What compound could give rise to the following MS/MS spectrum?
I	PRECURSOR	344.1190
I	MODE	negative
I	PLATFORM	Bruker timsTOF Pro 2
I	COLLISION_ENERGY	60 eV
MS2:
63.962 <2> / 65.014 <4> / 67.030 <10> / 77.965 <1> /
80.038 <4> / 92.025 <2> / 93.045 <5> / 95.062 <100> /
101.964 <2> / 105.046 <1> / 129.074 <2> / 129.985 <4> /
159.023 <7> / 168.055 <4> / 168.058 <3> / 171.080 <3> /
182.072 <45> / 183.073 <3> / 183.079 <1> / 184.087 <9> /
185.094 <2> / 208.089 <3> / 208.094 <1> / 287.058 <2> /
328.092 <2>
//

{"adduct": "[M-H]-", "formula": "C16H19N5O2S", "groups": "sulfonamide; benzene ring; pyrazole", "smiles": "CCn1cc(S(=O)(=O)Nc2cc(-c3ccccc3C)nn2C)cn1"}
